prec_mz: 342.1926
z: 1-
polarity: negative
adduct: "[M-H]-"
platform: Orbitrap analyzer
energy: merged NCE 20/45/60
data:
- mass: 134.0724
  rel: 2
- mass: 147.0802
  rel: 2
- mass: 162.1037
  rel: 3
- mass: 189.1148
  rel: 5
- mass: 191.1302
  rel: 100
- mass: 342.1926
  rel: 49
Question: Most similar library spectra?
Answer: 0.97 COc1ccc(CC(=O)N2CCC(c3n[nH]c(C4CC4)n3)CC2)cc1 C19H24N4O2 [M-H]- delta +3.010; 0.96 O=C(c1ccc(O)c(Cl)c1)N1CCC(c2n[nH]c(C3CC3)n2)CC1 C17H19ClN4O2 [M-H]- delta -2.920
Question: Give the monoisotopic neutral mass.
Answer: 343.2008
Question: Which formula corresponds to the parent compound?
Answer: C18H25N5O2
Question: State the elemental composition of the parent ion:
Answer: C18H24N5O2-
Question: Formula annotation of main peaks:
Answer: 191.1302 C10H15N4-, 189.1148 C10H13N4-
Question: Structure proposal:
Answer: Cc1noc(C)c1CCC(=O)N1CCC(c2nc(C3CC3)n[nH]2)CC1
Question: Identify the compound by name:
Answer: 1-[4-(5-CYCLOPROPYL-4H-1,2,4-TRIAZOL-3-YL)PIPERIDIN-1-YL]-3-(3,5-DIMETHYL-1,2-OXAZOL-4-YL)PROPAN-1-ONE
